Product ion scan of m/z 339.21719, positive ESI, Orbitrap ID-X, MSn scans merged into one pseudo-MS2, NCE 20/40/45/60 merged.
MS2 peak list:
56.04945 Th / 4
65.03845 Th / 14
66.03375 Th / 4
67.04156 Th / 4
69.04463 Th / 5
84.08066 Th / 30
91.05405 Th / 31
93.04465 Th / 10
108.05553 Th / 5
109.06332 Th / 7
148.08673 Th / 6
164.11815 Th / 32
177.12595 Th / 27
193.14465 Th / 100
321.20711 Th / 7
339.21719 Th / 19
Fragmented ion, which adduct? [M+H]+
If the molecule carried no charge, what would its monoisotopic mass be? 338.2107
Parent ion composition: C20H27N4O+
Note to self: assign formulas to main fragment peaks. 193.14465 C10H17N4+, 164.11815 C9H14N3+, 91.05405 C7H7+
What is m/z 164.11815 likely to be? C9H14N3+
What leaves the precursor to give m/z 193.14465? C10H10O
Substructure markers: 91.05405 = benzyl/tropylium; 84.08066 = tetrahydropyridinium (piperidine type)
Which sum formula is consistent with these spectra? C20H26N4O
Calculate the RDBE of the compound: 10
Substructures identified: amide; benzene ring; piperidine; pyrimidine
Deduced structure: CCC(C(=O)NCc1nccc(N2CCCCC2)n1)c1ccccc1
